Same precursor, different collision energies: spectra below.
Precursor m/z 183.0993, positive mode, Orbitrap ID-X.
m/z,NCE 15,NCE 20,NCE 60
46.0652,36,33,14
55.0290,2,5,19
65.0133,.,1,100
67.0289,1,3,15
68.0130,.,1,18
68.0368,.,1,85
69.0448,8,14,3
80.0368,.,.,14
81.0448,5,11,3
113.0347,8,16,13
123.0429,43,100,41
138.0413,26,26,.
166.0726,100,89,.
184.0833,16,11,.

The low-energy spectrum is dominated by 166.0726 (C6H8N5O+), the high-energy spectrum by 65.0133 (C3HN2+).
1. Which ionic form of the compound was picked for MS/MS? [M+H]+
2. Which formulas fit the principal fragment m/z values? 166.0726 C6H8N5O+; 138.0413 C4H4N5O+; 69.0448 C3H5N2+; 68.0368 C3H4N2+; 67.0289 C3H3N2+; 65.0133 C3HN2+; 55.0290 C2H3N2+; 46.0652 C2H8N+
3. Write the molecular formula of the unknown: C6H10N6O
4. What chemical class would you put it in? Organic acids and derivatives > Carboxylic acids and derivatives > Carboxylic acid derivatives
5. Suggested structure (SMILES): CN(C)N=Nc1nc[nH]c1C(N)=O
6. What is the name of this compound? dacarbazine
